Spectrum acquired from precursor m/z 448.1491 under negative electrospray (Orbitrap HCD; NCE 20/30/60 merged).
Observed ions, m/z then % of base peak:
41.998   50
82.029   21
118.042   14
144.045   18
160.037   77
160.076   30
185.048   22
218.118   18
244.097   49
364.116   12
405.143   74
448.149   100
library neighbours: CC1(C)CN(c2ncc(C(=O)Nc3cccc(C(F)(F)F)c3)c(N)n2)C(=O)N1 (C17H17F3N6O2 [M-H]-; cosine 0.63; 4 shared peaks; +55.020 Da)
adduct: [M-H]-
neutral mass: 449.1562
candidate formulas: C16H30ClF2N3O5S (+0.2 ppm), C22H22F3N3O4 (+0.3 ppm), C20H24F5N3OS (+0.8 ppm), C14H28N9O2PS2 (+4.2 ppm); 113 CHNOPSFCl formulas within 5 ppm
formula: C22H22F3N3O4
neutral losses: CHNO (isocyanic acid) to 405.143
smiles: COCCOc1ccc(C2NC(=O)NC(C)=C2C(=O)Nc2ccccc2C(F)(F)F)cc1
